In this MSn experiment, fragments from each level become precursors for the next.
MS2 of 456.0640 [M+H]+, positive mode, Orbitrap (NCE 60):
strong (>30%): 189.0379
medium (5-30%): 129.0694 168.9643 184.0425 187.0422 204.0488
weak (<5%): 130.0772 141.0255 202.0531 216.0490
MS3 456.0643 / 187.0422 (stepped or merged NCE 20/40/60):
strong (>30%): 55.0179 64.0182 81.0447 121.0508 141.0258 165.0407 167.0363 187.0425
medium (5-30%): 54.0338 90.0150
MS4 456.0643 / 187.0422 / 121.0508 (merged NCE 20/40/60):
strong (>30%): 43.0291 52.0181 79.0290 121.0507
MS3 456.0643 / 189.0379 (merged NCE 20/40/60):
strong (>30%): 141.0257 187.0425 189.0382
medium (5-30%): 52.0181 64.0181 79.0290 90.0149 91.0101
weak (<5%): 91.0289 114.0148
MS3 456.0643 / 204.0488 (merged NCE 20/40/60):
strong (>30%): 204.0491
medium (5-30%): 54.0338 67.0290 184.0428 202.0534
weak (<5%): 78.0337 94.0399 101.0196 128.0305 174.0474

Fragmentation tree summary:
C18H18BrF3N5O+, minus C12H14BrNO gives C6H4F3N4+
C18H18BrF3N5O+, minus C12H13BrO gives C6H5F3N5+
Assigned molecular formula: C18H17BrF3N5O. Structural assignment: FC(F)(F)c1nnc2ccc(NCC3(c4cccc(Br)c4)CCOCC3)nn12.
